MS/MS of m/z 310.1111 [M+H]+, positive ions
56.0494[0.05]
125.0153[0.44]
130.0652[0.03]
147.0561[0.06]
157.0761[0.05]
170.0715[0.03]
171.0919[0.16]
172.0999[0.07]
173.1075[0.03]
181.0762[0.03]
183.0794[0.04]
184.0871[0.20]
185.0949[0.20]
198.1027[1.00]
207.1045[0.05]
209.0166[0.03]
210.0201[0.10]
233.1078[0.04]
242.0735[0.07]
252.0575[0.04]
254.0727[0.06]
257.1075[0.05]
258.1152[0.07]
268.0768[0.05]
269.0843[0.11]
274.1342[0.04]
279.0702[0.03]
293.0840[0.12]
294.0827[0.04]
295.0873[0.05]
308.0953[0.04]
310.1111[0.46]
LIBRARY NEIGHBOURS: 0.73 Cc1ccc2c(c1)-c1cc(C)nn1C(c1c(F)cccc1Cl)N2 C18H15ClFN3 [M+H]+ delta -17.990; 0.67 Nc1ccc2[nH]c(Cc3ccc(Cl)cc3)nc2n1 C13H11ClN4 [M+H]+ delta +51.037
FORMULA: C18H16ClN3
PRECURSOR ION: C18H17ClN3+
FRAGMENTS: 198.1027 C12H12N3+, 184.0871 C11H10N3+, 125.0153 C7H6Cl+
SMILES: Cc1cc2n(n1)C(c1ccc(Cl)cc1)Nc1c(C)cccc1-2
INSTRUMENT: Orbitrap ID-X
COLLISION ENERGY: 45% (normalized)
